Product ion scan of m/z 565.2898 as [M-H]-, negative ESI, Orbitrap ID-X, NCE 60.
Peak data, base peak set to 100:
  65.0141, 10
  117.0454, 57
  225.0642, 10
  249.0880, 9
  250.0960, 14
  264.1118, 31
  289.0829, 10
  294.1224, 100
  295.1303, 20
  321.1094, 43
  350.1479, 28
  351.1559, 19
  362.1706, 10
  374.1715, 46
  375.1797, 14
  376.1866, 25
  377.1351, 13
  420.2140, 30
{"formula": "C28H38N8O5", "name": "HDACs/mTOR Inhibitor 1", "smiles": "CC1CN(C(=O)Nc2ccc(-c3nc(N4CCOCC4)c4cnn(CCCCCCC(=O)NO)c4n3)cc2)CCO1"}
